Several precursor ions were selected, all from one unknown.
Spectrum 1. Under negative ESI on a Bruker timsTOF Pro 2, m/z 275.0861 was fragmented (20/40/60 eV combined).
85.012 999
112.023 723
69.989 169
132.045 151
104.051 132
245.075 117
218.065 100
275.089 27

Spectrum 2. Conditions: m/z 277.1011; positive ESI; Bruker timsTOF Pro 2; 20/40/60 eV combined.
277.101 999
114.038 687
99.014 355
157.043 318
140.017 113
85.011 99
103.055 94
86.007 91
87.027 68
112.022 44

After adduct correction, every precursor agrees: 276.0934 from 275.0861 as [M-H]-, 276.0938 from 277.1011 as [M+H]+.
Formula: C14H16N2O2S
Fragments: from the [M+H]+ precursor, 157.043 C6H9N2OS+; 140.017 C6H6NOS+; 114.038 C5H8NS+; 103.055 C8H7+; 99.014 C4H5NS+
Smiles: c1(C(CO)NC(=O)c2scnc2CC)ccccc1
